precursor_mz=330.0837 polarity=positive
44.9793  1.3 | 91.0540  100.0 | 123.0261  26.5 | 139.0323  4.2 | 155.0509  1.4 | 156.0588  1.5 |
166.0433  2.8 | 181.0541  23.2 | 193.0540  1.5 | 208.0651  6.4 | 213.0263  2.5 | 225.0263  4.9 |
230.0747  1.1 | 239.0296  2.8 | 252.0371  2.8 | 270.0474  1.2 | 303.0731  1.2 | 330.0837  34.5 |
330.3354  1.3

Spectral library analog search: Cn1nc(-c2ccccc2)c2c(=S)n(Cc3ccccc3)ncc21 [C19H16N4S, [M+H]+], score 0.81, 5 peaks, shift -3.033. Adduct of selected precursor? [M+H]+. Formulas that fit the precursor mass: C15H15N5S2 (-1.4 ppm), C16H21Cl2NS (-2.3 ppm), C10H15F3N3O4P (+3.6 ppm), C7H14ClF2N9S (+4.5 ppm); 36 CHNOPSFCl formulas within 5 ppm. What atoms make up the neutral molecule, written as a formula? C15H15N5S2. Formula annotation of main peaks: 208.0651 C8H10N5S+; 139.0323 C6H7N2S+; 123.0261 C7H7S+; 91.0540 C7H7+. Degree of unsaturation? 11. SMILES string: CSc1nc(C)cc(-n2cnc(SCc3ccccc3)n2)n1. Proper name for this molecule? 4-[3-(benzylsulfanyl)-1H-1,2,4-triazol-1-yl]-6-methyl-2-(methylsulfanyl)pyrimidine. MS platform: Orbitrap ID-X. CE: 30% (normalized).
